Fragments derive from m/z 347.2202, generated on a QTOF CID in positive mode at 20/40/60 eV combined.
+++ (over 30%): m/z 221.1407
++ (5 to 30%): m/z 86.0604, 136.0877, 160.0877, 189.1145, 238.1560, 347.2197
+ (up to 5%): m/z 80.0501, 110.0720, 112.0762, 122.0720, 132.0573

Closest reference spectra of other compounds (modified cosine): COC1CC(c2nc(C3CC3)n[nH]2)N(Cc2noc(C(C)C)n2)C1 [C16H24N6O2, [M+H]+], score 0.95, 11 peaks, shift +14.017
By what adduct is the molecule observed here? [M+H]+
Molecular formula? C17H26N6O2
Annotated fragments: 238.1560 C12H20N3O2+; 221.1407 C11H17N4O+; 189.1145 C10H13N4+; 160.0877 C9H10N3+; 136.0877 C7H10N3+; 122.0720 C6H8N3+; 110.0720 C5H8N3+; 86.0604 C4H8NO+
Degrees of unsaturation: 8
Give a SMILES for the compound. C1(c2n[nH]c(C3CC(OC)CN3Cc3noc(C(C)(C)C)n3)n2)CC1
